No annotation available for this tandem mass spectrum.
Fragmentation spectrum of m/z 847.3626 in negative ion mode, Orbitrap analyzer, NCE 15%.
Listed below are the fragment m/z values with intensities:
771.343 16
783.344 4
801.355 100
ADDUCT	[M+HCOO]-
NEUTRAL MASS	802.3650
PRECURSOR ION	C41H51N8O12-
FRAGMENTS	801.355 C40H49N8O10-; 783.344 C40H47N8O9-
NEUTRAL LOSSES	CH2O2 (formic acid from the adduct) to 801.355
FORMULA	C40H50N8O10
RDBE	20
CLASS	Carboxylic acids and derivatives / Amino acids, peptides, and analogues
GROUPS	amide, phenol, alcohol, primary amine, benzene ring, pyrrolidine
NAME	Dermorphin
SMILES	CC(NC(=O)C(N)Cc1ccc(O)cc1)C(=O)NC(Cc1ccccc1)C(=O)NCC(=O)NC(Cc1ccc(O)cc1)C(=O)N1CCCC1C(=O)NC(CO)C(N)=O
REPORTED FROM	Agalychnis callidryas
